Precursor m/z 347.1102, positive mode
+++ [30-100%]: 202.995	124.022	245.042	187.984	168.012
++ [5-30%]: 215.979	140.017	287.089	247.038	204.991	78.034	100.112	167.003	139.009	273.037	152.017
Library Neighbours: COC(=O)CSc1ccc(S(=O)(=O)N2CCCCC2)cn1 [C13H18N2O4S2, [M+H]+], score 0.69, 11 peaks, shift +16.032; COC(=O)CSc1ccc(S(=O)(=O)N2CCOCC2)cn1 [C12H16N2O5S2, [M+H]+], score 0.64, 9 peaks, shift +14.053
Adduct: [M+H]+
Formula: C14H22N2O4S2
Smiles: C(C)(C)N(C(C)C)S(=O)(=O)c1ccc(SCC(=O)OC)nc1
Instrument: Bruker timsTOF Pro 2
Collision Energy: 40 eV
Ccs: 179.9
